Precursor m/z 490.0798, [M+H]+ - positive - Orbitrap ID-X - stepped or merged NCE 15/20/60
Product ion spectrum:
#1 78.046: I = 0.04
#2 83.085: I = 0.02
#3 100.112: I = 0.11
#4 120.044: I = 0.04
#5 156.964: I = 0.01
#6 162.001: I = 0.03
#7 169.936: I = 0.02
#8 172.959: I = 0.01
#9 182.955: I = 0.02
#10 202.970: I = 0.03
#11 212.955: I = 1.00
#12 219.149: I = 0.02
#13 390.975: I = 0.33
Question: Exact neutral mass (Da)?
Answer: 489.0722
Question: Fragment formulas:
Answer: 390.975 C16H12BrN2O3S+, 212.955 C8H6BrO2+, 100.112 C6H14N+
Question: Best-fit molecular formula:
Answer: C22H24BrN3O3S
Question: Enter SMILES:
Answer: COc1ccc(C(=O)NC(=S)Nc2ccccc2C(=O)NC2CCCCC2)cc1Br
Question: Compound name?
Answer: 3-bromo-N-[[2-(cyclohexylcarbamoyl)phenyl]carbamothioyl]-4-methoxybenzamide
